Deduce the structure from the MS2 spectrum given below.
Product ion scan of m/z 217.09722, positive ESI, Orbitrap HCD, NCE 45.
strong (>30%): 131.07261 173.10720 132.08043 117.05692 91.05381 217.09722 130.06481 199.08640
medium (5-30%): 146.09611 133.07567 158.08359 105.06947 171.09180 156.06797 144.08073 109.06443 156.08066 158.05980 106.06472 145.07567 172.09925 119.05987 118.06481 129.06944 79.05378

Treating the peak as [M+H]+ leaves a neutral of 217.09722 - 1.0073 = 216.0899 Da.
Candidate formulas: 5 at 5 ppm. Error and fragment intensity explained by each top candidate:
C12H12N2O2 +0.3 ppm, 100%
C9H16ClF3 +3.2 ppm, 0%
C7H13ClN6 +4.3 ppm, 12%
C9H13FN2O3 -5.0 ppm, 22%
Under C12H12N2O2, m/z 173.10720 reads as C11H13N2+; under C9H13FN2O3 it has no valid formula.
We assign C12H12N2O2, which fits the MS/MS peaks best (+0.3 ppm; RDBE = 8).
With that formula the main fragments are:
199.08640 C12H11N2O+, loss of water (H2O)
173.10720 C11H13N2+, loss of carbon dioxide (CO2)
171.09180 C11H11N2+, loss of formic acid (or H2O + CO) (CH2O2)
158.08359 C10H10N2+, loss of C2H3O2
156.08066 C11H10N+, loss of CH3NO2
156.06797 C10H8N2+, loss of C2H5O2
91.05381 C7H7+, loss of C5H6N2O2
Which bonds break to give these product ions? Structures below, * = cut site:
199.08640 *C(=O)c1cnn(-c2ccc(C)cc2)c1C
173.10720 *c1cnn(-c2ccc(C)cc2)c1C
171.09180 *c1cnn(-c2ccc(C)cc2)c1C
91.05381 *c1ccc(C)cc1
Answer: C12H12N2O2, Cc1ccc(-n2ncc(C(=O)O)c2C)cc1
